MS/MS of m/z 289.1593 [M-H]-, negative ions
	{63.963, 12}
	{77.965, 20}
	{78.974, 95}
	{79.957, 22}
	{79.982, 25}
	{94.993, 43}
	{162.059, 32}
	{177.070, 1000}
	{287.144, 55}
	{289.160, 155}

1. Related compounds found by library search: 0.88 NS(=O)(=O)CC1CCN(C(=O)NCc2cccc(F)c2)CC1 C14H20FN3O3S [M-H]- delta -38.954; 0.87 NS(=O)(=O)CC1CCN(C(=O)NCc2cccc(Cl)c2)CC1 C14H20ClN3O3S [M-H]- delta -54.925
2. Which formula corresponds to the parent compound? C13H26N2O3S
3. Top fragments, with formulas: 177.070 C6H13N2O2S-, 162.059 C6H12NO2S-, 94.993 H3N2O2S-, 78.974 HNO2S-
4. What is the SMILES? C1CCC(NS(=O)(=O)N2CCCCCC2)C1(C)CO
5. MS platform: Bruker timsTOF Pro 2
6. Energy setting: 40 eV
7. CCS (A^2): 167.4
